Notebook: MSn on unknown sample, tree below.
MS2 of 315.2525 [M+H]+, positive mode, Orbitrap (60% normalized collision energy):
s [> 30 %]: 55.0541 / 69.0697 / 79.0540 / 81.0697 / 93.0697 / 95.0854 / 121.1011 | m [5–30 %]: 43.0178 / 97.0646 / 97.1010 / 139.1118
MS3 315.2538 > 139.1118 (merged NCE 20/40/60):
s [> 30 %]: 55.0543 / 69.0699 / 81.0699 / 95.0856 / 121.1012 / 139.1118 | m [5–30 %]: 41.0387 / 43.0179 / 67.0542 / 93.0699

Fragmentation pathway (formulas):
C18H35O4+ -(C9H20O3)-> C9H15O+
- Which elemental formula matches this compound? C18H34O4
- Suggested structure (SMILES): CCCCOC(=O)CCCCCCCCC(=O)OCCCC
- Which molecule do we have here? Dibutyl sebacate
